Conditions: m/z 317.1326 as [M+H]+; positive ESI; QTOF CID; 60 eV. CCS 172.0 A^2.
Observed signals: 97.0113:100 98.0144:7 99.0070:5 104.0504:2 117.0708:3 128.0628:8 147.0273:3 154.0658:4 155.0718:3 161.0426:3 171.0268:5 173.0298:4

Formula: C17H20N2O2S
Fragments: 171.0268 C11H7S+; 154.0658 C11H8N+; 97.0113 C5H5S+
Smiles: OC1CCCN(C(=O)c2cccc(NCc3ccsc3)c2)C1
